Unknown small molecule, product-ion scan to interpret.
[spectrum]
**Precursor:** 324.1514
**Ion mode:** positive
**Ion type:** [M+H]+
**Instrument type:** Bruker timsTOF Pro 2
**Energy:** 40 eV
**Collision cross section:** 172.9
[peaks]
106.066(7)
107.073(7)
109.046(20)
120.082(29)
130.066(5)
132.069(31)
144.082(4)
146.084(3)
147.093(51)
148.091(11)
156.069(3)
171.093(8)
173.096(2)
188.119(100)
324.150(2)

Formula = C19H18FN3O
Smiles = Cc1ccc(-n2nc(C)cc2NC(=O)Cc2ccccc2F)cc1
